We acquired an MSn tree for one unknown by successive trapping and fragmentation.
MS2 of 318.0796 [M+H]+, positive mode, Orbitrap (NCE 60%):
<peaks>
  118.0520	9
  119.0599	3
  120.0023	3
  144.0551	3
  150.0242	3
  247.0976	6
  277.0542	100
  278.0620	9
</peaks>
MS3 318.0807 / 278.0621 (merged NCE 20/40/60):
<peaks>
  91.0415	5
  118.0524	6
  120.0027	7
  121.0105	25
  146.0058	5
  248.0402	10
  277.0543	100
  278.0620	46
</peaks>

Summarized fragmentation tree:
C17H12N5S+, minus C2H2N gives C15H10N4S+
FORMULA: C17H11N5S
SMILES: c1cccc2c1nc(SCC#N)n1nc(-c3ccccc3)nc21
